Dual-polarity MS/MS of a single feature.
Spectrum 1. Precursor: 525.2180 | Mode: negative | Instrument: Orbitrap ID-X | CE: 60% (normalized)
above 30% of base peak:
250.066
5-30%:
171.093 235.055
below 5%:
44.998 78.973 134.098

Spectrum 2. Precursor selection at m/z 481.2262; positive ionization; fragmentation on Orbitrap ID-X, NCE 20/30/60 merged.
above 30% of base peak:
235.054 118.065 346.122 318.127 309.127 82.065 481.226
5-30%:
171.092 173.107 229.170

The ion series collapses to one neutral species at 480.2198 from 525.2180 as [M+HCOO]-; 480.2189 from 481.2262 as [M+H]+.
Assigned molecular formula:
C26H32N4O3S
Q: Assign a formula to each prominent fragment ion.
from the [M+HCOO]- precursor, 171.093 C11H11N2-; 134.098 C9H12N-; 78.973 HNO2S-
Identity:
1-[(3,5-DIMETHYL-1-PHENYL-1H-PYRAZOL-4-YL)SULFONYL]-N-(2,4,6-TRIMETHYLPHENYL)PIPERIDINE-4-CARBOXAMIDE
Predicted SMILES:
Cc1cc(C)c(NC(=O)C2CCN(S(=O)(=O)c3c(C)nn(-c4ccccc4)c3C)CC2)c(C)c1
